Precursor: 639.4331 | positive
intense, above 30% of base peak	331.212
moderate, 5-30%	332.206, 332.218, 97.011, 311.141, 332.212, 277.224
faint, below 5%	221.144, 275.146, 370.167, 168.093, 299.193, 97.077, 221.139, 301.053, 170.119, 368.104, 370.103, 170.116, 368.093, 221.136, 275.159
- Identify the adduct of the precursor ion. [2M+Na]+
- What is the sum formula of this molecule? C16H28N4O2
- Identify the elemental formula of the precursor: C32H56N8NaO4+
- Resolved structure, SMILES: COC1(C)CCCN(C(=O)Nc2cnn(C(C)(C)C)c2)CC1
- What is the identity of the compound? N-(1-tert-butyl-1H-pyrazol-4-yl)-4-methoxy-4-methylazepane-1-carboxamide
- Instrument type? Bruker timsTOF Pro 2
- Energy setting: 60 eV
- Collision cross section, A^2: 259.4
